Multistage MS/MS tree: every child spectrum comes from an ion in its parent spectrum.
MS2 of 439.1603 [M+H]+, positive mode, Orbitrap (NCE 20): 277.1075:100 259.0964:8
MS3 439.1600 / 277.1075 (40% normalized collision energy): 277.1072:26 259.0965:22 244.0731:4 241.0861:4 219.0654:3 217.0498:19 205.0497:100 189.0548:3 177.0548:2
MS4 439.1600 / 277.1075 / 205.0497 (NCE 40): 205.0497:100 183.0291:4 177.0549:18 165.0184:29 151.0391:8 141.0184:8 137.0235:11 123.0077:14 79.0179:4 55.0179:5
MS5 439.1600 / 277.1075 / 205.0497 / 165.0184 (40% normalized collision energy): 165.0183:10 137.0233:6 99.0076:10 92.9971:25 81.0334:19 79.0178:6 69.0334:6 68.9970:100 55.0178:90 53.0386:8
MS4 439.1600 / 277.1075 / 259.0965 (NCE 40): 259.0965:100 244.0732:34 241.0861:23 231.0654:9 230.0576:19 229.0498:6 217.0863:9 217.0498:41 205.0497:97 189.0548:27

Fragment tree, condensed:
C21H27O10+, minus C6H10O5 gives C15H17O5+, minus C4H8O gives C11H9O4+, minus C3H4 gives C8H5O4+
C21H27O10+, minus C6H10O5 gives C15H17O5+, minus H2O gives C15H15O4+
{"formula": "C21H26O10", "class": "Organoheterocyclic compounds > Benzopyrans > 1-benzopyrans", "smiles": "Cc1cc(=O)c2c(O)c3c(cc2o1)OC(C(C)(C)OC1OC(CO)C(O)C(O)C1O)C3", "name": "Monnieriside g"}
